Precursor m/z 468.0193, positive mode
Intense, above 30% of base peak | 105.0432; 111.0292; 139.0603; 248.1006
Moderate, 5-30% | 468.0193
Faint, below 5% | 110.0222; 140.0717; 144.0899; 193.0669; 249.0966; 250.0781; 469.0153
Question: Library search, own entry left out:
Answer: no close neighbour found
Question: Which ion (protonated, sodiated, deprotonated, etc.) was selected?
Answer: [M+Na]+
Question: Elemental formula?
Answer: C16H20BrN3O5S
Question: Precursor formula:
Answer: C16H20BrN3NaO5S+
Question: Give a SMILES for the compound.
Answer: COC(=O)NCCCc1nc(C(C)(C)S(=O)(=O)c2ccc(Br)cc2)no1
Question: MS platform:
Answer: Bruker timsTOF Pro 2
Question: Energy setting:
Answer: 40 eV
Question: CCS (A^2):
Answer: 196.9
